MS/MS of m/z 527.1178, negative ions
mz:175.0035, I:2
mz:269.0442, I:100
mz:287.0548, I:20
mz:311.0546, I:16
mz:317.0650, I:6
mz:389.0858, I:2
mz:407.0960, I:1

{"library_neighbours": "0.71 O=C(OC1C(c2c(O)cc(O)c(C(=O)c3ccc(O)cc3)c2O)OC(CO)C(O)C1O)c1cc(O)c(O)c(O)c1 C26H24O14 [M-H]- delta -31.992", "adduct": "[M-H]-", "formula": "C26H24O12", "class": "Carbohydrates and carbohydrate conjugates", "smiles": "O=C(OC1C(c2c(O)cc(O)c(C(=O)c3ccc(O)cc3)c2O)OC(CO)C(O)C1O)c1ccc(O)cc1", "instrument": "Orbitrap ID-X", "collision_energy": "NCE 30"}
